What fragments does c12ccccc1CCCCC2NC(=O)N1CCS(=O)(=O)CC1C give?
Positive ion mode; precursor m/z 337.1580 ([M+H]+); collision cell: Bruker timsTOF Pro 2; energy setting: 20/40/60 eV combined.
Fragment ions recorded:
91.055, 9
105.070, 7
115.055, 5
116.062, 3
117.070, 19
129.070, 3
130.078, 7
143.086, 3
145.102, 100
150.059, 21
193.065, 2
337.159, 3
Collision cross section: 177.1
